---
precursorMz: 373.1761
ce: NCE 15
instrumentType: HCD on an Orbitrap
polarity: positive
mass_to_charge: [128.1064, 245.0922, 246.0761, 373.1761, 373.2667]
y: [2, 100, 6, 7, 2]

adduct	[M+H]+
candidate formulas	C20H24N2O5 (+0.8 ppm), C13H24N8O3S (-1.0 ppm), C15H24F4N2O4 (+4.3 ppm); 39 CHNOPSFCl formulas within 5 ppm
formula	C20H24N2O5
smiles	COc1cccc(Oc2ccc(C(=O)NC3(CCO)CCOCC3)nc2)c1
